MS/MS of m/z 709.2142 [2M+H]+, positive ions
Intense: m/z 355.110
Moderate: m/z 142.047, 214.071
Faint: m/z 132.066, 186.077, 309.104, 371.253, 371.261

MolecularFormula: C16H16F2N2O5. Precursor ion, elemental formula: C32H33F4N4O10+. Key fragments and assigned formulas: 355.110 C16H17F2N2O5+; 214.071 C9H12NO5+. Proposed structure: O=C(O)C1CN(C(=O)C2CC(=O)N(c3cc(F)cc(F)c3)C2)CCO1. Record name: 4-[1-(3,5-difluorophenyl)-5-oxopyrrolidine-3-carbonyl]morpholine-2-carboxylic acid. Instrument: Bruker timsTOF Pro 2. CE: 40 eV. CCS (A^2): 243.8.
